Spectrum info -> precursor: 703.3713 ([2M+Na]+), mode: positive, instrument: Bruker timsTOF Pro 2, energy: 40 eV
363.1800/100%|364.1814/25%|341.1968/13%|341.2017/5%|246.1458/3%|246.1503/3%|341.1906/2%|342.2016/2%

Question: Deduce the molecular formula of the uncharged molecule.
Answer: C19H24N4O2
Question: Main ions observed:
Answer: 363.1800 C19H24N4NaO2+
Question: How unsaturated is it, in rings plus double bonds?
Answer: 10
Question: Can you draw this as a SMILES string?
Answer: Cc1ccc(OCCN2CCC(C(=O)Nc3ncccn3)CC2)cc1
